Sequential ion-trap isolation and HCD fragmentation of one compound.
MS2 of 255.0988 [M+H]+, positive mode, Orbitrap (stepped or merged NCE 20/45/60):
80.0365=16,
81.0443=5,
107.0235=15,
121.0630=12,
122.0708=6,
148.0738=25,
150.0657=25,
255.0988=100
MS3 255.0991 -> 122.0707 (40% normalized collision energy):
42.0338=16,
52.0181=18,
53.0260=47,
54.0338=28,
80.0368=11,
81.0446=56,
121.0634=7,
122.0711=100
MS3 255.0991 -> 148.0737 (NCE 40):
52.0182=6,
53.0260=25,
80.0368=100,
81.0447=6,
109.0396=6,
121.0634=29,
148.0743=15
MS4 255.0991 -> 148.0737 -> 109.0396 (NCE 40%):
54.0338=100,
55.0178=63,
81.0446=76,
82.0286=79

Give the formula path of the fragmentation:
C12H11N6O+ -(C5H3N2O)-> C7H8N4+
1. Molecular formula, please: C12H10N6O
2. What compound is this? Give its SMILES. Cc1nc2ccc(NC(=O)c3cncnc3)cn2n1
3. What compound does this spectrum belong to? N-{2-methyl-[1,2,4]triazolo[1,5-a]pyridin-6-yl}pyrimidine-5-carboxamide
